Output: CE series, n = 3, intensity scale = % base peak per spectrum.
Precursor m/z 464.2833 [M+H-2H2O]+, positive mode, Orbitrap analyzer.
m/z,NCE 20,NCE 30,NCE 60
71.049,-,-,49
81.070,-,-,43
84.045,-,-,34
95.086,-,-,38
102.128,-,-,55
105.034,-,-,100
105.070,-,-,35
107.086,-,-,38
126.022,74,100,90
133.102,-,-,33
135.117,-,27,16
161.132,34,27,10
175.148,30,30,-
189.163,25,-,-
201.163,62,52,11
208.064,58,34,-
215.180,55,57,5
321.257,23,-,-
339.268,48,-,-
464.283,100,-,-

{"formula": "C26H45NO6S", "class": "Steroids and steroid derivatives / Bile acids, alcohols and derivatives", "np_class": "Terpenoids / Steroids", "smiles": "CC(CCC(=O)NCCS(=O)(=O)O)C1CCC2C3C(O)CC4CC(O)CCC4(C)C3CCC12C"}
